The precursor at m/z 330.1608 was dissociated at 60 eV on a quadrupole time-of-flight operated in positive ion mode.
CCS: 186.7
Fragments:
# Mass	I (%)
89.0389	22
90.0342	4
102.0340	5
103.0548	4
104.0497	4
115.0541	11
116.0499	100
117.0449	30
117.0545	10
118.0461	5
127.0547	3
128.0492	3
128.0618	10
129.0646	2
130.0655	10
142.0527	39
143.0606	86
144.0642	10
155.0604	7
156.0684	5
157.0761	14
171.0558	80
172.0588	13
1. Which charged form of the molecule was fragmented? [M+H]+
2. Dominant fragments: 171.0558 C10H7N2O+, 143.0606 C9H7N2+, 116.0499 C8H6N+
3. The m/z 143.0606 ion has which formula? C9H7N2+
4. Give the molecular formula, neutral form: C21H19N3O
5. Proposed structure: O=C(c1ccc(-n2cccn2)cc1)N1CC=C(c2ccccc2)CC1
